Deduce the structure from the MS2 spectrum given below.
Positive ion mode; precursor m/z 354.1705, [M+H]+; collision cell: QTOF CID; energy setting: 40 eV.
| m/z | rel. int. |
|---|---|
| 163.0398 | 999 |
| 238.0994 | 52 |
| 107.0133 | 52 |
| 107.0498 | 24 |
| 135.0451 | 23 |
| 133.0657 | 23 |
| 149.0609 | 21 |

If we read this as [M+H]+, the neutral should be 354.1705 - 1.0073 = 353.1632 Da.
10 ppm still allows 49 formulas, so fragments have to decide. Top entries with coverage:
C14H23N7O2S -0.5 ppm, 96%
C21H23NO4 +1.5 ppm, 100%
C18H24FNO5 -1.8 ppm, 96%
C16H24ClN5O2 +3.9 ppm, 96%
C15H24N5O3P +4.4 ppm, 96%
The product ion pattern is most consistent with C21H23NO4 (mass error +1.5 ppm, RDBE 11).
Product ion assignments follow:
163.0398 C9H7O3+, loss of C12H17NO
107.0133 C6H3O2+, loss of C15H21NO2
Annotation: CCc1ccc(C2CN(C(=O)c3cccc4c3OCCO4)CCO2)cc1, C21H23NO4
Stereo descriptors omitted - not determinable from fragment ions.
